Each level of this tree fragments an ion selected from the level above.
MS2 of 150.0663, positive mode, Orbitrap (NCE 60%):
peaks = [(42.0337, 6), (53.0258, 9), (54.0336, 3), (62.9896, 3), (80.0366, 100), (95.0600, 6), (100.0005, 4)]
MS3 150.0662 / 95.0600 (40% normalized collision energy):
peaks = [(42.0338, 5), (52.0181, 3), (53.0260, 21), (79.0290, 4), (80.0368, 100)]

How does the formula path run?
C7H8N3O+, minus C2HNO gives C5H7N2+
1. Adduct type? [M+H-H2O]+
2. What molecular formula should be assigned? C7H9N3O2
3. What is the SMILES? C(=O)(O)c1cnc(N(C)C)cn1
